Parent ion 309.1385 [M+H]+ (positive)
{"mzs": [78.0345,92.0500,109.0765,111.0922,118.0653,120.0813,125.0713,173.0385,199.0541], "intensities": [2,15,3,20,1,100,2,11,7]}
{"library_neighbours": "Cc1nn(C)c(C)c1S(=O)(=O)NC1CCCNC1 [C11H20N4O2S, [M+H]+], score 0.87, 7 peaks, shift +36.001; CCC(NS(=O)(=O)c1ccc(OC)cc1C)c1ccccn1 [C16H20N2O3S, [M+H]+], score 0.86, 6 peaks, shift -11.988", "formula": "C14H20N4O2S", "fragments": "120.0813 C8H10N+; 111.0922 C6H11N2+; 92.0500 C6H6N+", "smiles": "CCC(NS(=O)(=O)c1c(C)nn(C)c1C)c1ccccn1", "instrument": "Bruker timsTOF Pro 2", "collision_energy": "40 eV", "ccs": "169.1"}
